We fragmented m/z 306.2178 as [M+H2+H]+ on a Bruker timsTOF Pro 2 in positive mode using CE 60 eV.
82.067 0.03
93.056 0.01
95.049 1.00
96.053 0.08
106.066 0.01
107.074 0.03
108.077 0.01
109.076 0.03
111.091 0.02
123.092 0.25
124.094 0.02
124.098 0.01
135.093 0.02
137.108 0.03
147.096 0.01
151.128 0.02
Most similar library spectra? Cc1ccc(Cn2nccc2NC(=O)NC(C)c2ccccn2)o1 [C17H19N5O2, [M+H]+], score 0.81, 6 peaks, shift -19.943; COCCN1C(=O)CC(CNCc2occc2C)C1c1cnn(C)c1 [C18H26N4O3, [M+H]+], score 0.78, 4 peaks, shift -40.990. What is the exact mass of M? 303.1947. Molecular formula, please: C17H25N3O2. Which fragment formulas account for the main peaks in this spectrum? 123.092 C7H11N2+, 109.076 C6H9N2+, 95.049 C6H7O+. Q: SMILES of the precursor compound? Cc1nn(C)c(C)c1C1OCCC1CNCc1ccoc1C.
